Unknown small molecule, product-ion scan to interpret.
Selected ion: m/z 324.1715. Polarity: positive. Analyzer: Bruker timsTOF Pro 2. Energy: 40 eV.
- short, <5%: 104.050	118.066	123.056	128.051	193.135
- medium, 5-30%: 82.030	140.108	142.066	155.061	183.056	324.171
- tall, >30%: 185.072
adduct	[M+H]+
neutral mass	323.1634
formula	C19H21N3O2
rdbe	11
smiles	c1ccccc1-c1ncc(C(=O)N2CCC3(CCOCC3)C2)cn1
